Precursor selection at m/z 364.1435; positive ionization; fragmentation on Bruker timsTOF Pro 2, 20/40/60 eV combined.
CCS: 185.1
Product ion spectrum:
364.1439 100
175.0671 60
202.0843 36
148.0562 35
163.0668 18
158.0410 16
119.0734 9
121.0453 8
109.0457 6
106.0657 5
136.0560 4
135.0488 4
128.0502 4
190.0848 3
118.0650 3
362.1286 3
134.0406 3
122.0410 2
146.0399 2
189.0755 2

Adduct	[M+H]+
Formula	C19H17F4N3
Smiles	Fc1ccc(-c2n[nH]cc2CNc2ccc(CCC(F)(F)F)cc2)cc1
